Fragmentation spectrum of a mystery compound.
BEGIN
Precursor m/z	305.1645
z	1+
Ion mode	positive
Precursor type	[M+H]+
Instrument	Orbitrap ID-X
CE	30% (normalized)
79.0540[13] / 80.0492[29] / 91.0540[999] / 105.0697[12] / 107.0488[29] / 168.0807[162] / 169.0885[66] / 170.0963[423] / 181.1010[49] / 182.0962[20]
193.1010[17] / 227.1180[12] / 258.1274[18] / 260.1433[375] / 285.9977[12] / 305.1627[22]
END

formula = C20H20N2O
smiles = c1ccn(C(Cc2ccccc2)C(=O)NCc2ccccc2)c1
name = N-benzyl-3-phenyl-2-(1H-pyrrol-1-yl)propanamide
